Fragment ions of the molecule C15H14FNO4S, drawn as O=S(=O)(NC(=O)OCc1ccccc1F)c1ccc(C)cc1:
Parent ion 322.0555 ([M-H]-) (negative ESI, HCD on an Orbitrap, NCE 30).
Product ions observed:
strong (>30%): 196.006
medium (5-30%): 41.998 95.030 322.054 125.040 132.045
